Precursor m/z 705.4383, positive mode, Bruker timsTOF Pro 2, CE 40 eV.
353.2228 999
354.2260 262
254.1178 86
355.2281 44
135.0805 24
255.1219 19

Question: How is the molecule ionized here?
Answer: [2M+H]+
Question: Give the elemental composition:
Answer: C22H28N2O2
Question: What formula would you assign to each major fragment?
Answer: 353.2228 C22H29N2O2+, 254.1178 C16H16NO2+
Question: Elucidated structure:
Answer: C1CCCCCN1C(=O)c1ccc(NCc2ccccc2OCC)cc1
Question: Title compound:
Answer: 4-(azepane-1-carbonyl)-N-[(2-ethoxyphenyl)methyl]aniline
